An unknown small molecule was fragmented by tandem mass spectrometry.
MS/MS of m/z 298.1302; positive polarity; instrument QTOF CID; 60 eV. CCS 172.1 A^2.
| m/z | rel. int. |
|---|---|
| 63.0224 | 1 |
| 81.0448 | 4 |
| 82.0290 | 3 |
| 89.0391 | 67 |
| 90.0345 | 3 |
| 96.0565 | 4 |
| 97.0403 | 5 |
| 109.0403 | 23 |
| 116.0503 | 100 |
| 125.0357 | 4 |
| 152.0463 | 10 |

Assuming [M+H]+, what neutral mass results? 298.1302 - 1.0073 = 297.1229 Da.
10 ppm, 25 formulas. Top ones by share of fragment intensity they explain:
C15H15N5O2 +1.2 ppm, 100%
C12H16FN5O3 -2.7 ppm, 100%
C13H20N3O3P -4.4 ppm, 100%
Tie-break: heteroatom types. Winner C15H15N5O2 (+1.2 ppm, RDBE 11); runner-up C12H16FN5O3 needs more element kinds.
Fragment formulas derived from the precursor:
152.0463 C6H6N3O2+, loss of C9H10N2
116.0503 C8H6N+, loss of C7H10N4O2
109.0403 C5H5N2O+, loss of C10H11N3O
97.0403 C4H5N2O+, loss of C11H11N3O
96.0565 C4H6N3+, loss of C11H10N2O2
89.0391 C7H5+, loss of C8H11N5O2
81.0448 C4H5N2+, loss of C11H11N3O2
Fragment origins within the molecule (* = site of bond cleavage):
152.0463 *C(=O)Nc1nccn(C)c1=O
116.0503 *Cc1ccc(C#N)cc1
109.0403 *c1nccn(C)c1=O
97.0403 *c1nccn(*)c1=O
The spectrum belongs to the C15H15N5O2 compound CN(Cc1ccc(C#N)cc1)C(=O)Nc1nccn(C)c1=O.
